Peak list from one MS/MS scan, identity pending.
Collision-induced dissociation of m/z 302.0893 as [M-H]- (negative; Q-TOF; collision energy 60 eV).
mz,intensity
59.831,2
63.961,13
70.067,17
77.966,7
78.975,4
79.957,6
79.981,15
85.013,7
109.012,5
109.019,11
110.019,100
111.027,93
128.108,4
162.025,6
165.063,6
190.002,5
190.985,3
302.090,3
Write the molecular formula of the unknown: C13H21NO3S2
Compound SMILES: CCC1(NS(=O)(=O)c2cc(C)sc2C)CCOCC1
